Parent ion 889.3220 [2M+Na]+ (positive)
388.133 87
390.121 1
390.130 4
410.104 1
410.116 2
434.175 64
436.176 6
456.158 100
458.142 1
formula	C21H27N3O5S
instrument	Bruker timsTOF Pro 2
collision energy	40 eV
ccs	285.6
